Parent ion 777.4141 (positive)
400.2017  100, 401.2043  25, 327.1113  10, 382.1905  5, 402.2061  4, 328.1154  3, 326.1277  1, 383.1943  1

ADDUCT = [2M+Na]+
FORMULA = C20H28FN3O3
SMILES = CC(=O)Nc1cc(NC(=O)C2(CC(=O)NC(C)(C)C)CCCC2)ccc1F
INSTRUMENT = Bruker timsTOF Pro 2
COLLISION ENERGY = 60 eV
CCS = 282.9
